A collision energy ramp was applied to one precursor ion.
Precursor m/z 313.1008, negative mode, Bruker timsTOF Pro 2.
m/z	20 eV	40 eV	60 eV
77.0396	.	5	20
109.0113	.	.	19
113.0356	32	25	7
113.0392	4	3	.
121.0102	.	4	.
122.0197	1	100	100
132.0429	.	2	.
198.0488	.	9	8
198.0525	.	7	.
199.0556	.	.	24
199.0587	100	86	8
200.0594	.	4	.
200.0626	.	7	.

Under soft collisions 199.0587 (C13H11S-) leads; under hard collisions 122.0197 (C7H6S-) leads.
Adduct: [M-H]-
Fragments: 199.0587 C13H11S-; 122.0197 C7H6S-; 113.0356 C4H5N2O2-; 109.0113 C6H5S-; 77.0396 C6H5-
Formula: C17H18N2O2S
Smiles: CC(NC(=O)C(Sc1ccccc1)c1ccccc1)C(N)=O
Name: 2-[2-phenyl-2-(phenylsulfanyl)acetamido]propanamide
